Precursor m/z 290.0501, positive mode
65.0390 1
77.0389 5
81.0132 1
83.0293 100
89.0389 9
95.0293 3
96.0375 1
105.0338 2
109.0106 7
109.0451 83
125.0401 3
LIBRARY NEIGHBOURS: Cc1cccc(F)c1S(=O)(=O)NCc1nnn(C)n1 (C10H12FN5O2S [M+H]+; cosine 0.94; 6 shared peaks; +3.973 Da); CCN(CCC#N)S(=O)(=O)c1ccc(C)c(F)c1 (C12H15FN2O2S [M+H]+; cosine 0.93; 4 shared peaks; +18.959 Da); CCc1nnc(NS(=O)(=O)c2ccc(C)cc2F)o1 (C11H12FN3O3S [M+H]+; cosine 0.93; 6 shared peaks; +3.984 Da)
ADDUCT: [M+H]+
NEUTRAL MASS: 289.0420
FORMULA: C11H12FNO5S
PRECURSOR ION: C11H13FNO5S+
FRAGMENTS: 109.0451 C7H6F+, 109.0106 C6H5S+, 95.0293 C6H4F+, 89.0389 C7H5+, 77.0389 C6H5+
DIAGNOSTIC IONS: 109.0451 = fluorobenzyl; 77.0389 = phenyl
SMILES: Cc1cccc(F)c1S(=O)(=O)N1CC(O)(C(=O)O)C1
INSTRUMENT: Bruker timsTOF Pro 2
COLLISION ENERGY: 60 eV
CCS: 155.1
